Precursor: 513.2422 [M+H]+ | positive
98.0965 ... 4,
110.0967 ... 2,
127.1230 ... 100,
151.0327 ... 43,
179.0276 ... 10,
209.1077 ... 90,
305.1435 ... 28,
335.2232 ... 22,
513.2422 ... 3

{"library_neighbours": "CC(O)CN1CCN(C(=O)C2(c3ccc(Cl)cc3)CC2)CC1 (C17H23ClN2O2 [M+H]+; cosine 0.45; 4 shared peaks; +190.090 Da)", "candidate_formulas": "C29H32N6OS (-1.8 ppm), C17H39ClF2N6O5S (-2.0 ppm), C25H34F6O4 (-2.4 ppm), C21H39ClFN4O5P (+3.6 ppm), C24H36N2O10 (-4.0 ppm); 152 CHNOPSFCl formulas within 5 ppm", "formula": "C29H32N6OS", "fragments": "335.2232 C21H27N4+, 305.1435 C15H21N4OS+, 209.1077 C14H13N2+, 179.0276 C8H7N2OS+, 151.0327 C7H7N2S+, 127.1230 C7H15N2+, 98.0965 C6H12N+", "groups": "amide, tertiary amine, benzene ring, piperidine, imidazole, thiazole, pyrimidine", "smiles": "Cc1cc(-c2ccc3c(c2)CCC3N2CC3(CCN(C(=O)Cc4cn5cc(C)sc5n4)CC3)C2)ncn1", "instrument": "Orbitrap ID-X", "collision_energy": "stepped or merged NCE 20/30/60"}
